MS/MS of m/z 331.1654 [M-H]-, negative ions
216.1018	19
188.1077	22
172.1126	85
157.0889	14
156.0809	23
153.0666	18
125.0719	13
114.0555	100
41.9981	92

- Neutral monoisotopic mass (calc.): 332.1736
- Formula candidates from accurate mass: C8H26Cl2N10 (+2.3 ppm), C18H27ClF2O (+2.5 ppm), C18H24N2O4 (-2.8 ppm); 18 CHNOPSFCl formulas within 5 ppm
- Formula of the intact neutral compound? C18H24N2O4
- Key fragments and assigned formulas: 188.1077 C12H14NO-; 172.1126 C12H14N-; 156.0809 C11H10N-; 114.0555 C5H8NO2-; 41.9981 CNO-
- Title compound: 2-{2-[(4-tert-butylphenyl)formamido]acetamido}-2-cyclopropylacetic acid
- Tentative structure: N(C(=O)CNC(=O)c1ccc(C(C)(C)C)cc1)C(C(=O)O)C1CC1
- Instrument: Orbitrap ID-X
- Collision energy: NCE 60%
